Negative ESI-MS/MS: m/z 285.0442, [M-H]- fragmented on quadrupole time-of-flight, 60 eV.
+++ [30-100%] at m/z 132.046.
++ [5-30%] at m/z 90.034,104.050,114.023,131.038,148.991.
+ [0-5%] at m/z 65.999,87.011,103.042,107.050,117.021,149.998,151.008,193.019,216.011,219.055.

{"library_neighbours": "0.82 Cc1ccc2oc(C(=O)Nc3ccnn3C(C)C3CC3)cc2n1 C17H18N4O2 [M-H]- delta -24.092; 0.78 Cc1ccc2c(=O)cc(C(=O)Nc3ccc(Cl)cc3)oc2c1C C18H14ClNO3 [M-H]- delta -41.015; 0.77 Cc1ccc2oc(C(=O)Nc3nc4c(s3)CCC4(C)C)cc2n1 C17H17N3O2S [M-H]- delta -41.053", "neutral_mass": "286.0509", "formula": "C15H11ClN2O2", "smiles": "c1cc(O)cc(Cc2nc3ccc(Cl)cc3c(=O)[nH]2)c1"}
